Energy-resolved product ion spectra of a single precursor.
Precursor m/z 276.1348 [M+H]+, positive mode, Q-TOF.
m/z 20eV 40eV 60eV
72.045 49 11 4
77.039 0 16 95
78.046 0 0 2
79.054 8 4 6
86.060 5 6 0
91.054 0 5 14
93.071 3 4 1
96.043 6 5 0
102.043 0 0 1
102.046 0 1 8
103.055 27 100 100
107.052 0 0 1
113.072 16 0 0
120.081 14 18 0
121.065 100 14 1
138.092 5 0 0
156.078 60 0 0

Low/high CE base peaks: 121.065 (C8H9O+) / 103.055 (C8H7+).
Determine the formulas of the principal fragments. 156.078 C6H10N3O2+; 121.065 C8H9O+; 120.081 C8H10N+; 113.072 C5H9N2O+; 103.055 C8H7+; 91.054 C7H7+; 77.039 C6H5+; 72.045 C3H6NO+. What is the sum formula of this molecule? C14H17N3O3. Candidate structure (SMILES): Cc1noc(C)c1NC(=O)NC(CO)c1ccccc1.
